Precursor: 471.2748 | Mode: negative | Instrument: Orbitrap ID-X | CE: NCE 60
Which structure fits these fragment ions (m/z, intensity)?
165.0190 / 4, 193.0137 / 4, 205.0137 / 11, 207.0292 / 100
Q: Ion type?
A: [M-H]-
Q: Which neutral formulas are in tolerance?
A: C26H42F2O3S (-0.4 ppm), C28H40O6 (-0.9 ppm), C21H46ClFN4S2 (-3.3 ppm), C21H37F5N4O2 (-3.4 ppm); 56 CHNOPSFCl formulas within 5 ppm
Q: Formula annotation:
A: C28H40O6
Q: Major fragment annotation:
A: 207.0292 C10H7O5-, 205.0137 C10H5O5-, 193.0137 C9H5O5-
Q: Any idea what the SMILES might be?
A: CC(C)CC(c1c(O)c(C=O)c(O)c(C=O)c1O)C1(C)CCC2C1C1C(CCC2(C)O)C1(C)C
Q: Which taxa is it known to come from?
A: Eucalyptus globulus, Eucalyptus macrocarpa, Eucalyptus viminalis and 2 more
